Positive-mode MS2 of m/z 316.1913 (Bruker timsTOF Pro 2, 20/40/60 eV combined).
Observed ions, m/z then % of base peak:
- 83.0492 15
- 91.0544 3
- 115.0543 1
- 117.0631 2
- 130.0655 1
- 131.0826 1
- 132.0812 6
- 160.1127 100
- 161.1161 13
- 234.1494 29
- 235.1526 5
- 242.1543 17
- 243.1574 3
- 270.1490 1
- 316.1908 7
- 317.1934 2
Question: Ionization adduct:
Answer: [M+H]+
Question: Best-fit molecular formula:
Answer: C19H25NO3
Question: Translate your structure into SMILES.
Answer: CCOC(=O)C1(Cc2ccccc2)CCCN1C(=O)C1CC1C
Question: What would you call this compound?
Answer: ethyl 2-benzyl-1-(2-methylcyclopropanecarbonyl)pyrrolidine-2-carboxylate
